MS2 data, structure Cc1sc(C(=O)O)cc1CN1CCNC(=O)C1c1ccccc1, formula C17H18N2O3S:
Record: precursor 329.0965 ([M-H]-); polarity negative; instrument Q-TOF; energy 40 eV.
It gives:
strong (>30%): 173.0736 [C10H9N2O-] 285.1072 [C16H17N2OS-]
medium (5-30%): 96.0032 [C5H4S-] 109.0125 [C6H5S-]
Collision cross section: 203.4
